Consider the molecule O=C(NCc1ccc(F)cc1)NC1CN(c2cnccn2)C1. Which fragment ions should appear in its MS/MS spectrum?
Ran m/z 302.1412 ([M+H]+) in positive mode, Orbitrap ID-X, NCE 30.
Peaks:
177.0771 | 100
134.0712 | 59
109.0447 | 22
302.1407 | 17
151.0977 | 11
108.0554 | 6
